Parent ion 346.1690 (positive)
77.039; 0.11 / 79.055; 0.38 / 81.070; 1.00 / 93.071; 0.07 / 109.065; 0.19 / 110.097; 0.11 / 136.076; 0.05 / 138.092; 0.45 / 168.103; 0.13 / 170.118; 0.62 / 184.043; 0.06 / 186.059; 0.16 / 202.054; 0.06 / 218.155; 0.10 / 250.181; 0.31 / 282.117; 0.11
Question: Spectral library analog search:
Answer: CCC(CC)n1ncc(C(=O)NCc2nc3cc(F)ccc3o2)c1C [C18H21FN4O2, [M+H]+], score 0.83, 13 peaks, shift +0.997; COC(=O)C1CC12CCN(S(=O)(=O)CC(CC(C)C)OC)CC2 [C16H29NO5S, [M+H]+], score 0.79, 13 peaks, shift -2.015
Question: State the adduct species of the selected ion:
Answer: [M+H]+
Question: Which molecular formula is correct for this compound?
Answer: C16H27NO5S
Question: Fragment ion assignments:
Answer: 170.118 C9H16NO2+; 138.092 C8H12NO+; 81.070 C6H9+
Question: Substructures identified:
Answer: ester, methoxy, sulfonamide, piperidine
Question: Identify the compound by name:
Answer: methyl 6-(2-cyclobutyl-2-methoxyethanesulfonyl)-6-azaspiro[2.5]octane-1-carboxylate
Question: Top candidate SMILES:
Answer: C1CC(C(CS(=O)(=O)N2CCC3(CC2)CC3C(=O)OC)OC)C1
Question: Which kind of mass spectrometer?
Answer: Bruker timsTOF Pro 2
Question: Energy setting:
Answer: 20/40/60 eV combined
Question: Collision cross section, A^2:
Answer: 179.5
